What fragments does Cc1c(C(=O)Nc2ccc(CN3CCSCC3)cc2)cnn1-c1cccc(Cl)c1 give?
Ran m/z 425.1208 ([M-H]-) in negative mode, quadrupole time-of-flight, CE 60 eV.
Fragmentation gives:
126.012	999
150.011	120
154.053	24
155.059	66
164.028	20
191.038	333
217.018	137
Ion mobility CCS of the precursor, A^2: 219.8
